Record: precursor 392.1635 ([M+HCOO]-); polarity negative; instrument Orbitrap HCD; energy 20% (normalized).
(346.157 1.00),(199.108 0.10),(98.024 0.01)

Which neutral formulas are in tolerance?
C11H28ClFN5O2P (-0.1 ppm), C18H22FN3O3 (+2.2 ppm), C16H27FNO4P (-2.5 ppm), C15H26ClF4NO (+4.0 ppm), C9H27FN7O2PS (-4.5 ppm); 26 CHNOPSFCl formulas within 5 ppm
MolecularFormula:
C18H22FN3O3
Q: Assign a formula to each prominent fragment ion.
346.157 C18H21FN3O3-, 199.108 C9H15N2O3-
Which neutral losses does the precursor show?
CH2O2 (formic acid from the adduct) to 346.157
Connectivity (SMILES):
CC(=O)NC(Cc1c[nH]c2cc(F)ccc12)C(=O)N1CCC(CO)C1
